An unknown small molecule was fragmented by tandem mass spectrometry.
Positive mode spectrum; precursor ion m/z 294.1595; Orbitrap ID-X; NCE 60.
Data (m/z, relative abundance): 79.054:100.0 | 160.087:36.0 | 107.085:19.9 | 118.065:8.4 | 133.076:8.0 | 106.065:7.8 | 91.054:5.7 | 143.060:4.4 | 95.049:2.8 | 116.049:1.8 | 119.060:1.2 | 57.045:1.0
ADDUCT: [M+H]+
NEUTRAL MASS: 293.1528
PRECURSOR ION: C18H20N3O+
FORMULA: C18H19N3O
GROUPS: amide, benzene ring, pyrazole
NAME: rac-(1R,2R,4R)-N-(4-phenyl-1H-pyrazol-5-yl)bicyclo[2.2.2]oct-5-ene-2-carboxamide
SMILES: O=C(Nc1[nH]ncc1-c1ccccc1)C1CC2C=CC1CC2
